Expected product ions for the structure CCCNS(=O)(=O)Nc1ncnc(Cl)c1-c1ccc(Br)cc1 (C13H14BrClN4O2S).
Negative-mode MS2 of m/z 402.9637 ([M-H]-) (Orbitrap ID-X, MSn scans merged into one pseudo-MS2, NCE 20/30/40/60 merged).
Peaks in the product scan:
66.010 2
78.919 79
167.049 2
218.956 57
245.967 36
281.943 100
402.963 12
